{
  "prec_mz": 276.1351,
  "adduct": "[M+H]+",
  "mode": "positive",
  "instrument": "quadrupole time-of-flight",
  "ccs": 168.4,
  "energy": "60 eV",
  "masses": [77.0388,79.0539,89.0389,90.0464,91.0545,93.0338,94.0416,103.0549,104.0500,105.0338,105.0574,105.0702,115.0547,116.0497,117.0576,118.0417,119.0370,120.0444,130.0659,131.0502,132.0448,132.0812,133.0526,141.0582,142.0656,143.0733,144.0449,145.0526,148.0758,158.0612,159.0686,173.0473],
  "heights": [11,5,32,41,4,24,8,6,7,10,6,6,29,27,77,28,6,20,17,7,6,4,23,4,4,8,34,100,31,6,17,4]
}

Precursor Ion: C14H18N3O3+
Diagnostic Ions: 77.0388 = phenyl
Formula: C14H17N3O3
Groups: carboxylic acid, benzene ring
Name: 5-ethyl-1-[4-(propan-2-yloxy)phenyl]-1H-1,2,3-triazole-4-carboxylic acid
Smiles: CCc1c(C(=O)O)nnn1-c1ccc(OC(C)C)cc1
